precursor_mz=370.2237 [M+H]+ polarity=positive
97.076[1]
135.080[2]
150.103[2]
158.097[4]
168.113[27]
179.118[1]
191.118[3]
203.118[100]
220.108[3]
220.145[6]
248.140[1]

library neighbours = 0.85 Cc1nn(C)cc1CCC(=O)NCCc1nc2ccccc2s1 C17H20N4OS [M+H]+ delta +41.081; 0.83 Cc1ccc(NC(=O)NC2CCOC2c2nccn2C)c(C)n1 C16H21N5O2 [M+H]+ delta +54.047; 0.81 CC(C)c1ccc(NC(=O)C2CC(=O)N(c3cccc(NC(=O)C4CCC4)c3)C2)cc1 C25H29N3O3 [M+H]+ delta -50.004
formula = C20H27N5O2
fragments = 220.145 C12H18N3O+, 220.108 C11H14N3O2+, 203.118 C12H15N2O+, 168.113 C8H14N3O+, 158.097 C11H12N+
smiles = Cc1noc(C2CCCN(C(=O)NCC3CCN(c4ccccc4)C3)C2)n1
instrument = Orbitrap ID-X
collision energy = 30% (normalized)
